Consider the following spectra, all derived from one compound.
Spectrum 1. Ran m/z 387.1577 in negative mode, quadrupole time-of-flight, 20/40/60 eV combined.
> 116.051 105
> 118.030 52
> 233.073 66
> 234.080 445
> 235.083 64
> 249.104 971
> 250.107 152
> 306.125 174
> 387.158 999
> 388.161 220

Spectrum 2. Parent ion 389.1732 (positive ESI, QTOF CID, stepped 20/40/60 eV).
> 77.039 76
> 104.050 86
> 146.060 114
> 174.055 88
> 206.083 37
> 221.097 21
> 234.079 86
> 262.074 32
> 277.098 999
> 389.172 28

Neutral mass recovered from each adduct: 388.1650 from 387.1577 as [M-H]-; 388.1659 from 389.1732 as [M+H]+.
Formula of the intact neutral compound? C21H20N6O2
Which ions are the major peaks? from the [M-H]- precursor, 306.125 C18H16N3O2-; 249.104 C16H13N2O-; 233.073 C15H9N2O-
SMILES: COc1ccc(-c2nn(-c3ccccc3)cc2C(=O)N(C)Cc2nnc[nH]2)cc1
Identify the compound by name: 3-(4-methoxyphenyl)-N-methyl-1-phenyl-N-[(4H-1,2,4-triazol-3-yl)methyl]-1H-pyrazole-4-carboxamide
